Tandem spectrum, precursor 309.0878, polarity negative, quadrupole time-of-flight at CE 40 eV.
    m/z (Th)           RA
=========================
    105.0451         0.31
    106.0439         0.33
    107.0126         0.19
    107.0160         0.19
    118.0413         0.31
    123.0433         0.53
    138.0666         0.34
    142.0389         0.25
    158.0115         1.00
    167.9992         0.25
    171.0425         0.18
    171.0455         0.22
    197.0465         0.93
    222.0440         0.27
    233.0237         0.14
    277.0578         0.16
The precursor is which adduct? [M-H]-
Provide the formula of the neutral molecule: C12H15ClN6O2
Translate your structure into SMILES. COc1ncc(Cl)c(N2CC(OC)C(c3c[nH]nn3)C2)n1
Common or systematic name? 5-chloro-2-methoxy-4-[(3S,4S)-3-methoxy-4-(1H-1,2,3-triazol-4-yl)pyrrolidin-1-yl]pyrimidine
